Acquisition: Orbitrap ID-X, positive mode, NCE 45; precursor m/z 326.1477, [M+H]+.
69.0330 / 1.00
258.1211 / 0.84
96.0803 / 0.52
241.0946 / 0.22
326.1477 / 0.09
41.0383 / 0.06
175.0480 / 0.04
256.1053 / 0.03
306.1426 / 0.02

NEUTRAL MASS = 325.1402
CANDIDATE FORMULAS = C16H18F3N3O (+0.7 ppm), C18H22ClF2N (-1.4 ppm), C15H23ClF3NO (-4.9 ppm); 21 CHNOPSFCl formulas within 5 ppm
FORMULA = C16H18F3N3O
SMILES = O=C(C1CC1)N1CCC2CN(c3ccc(C(F)(F)F)cn3)CC21
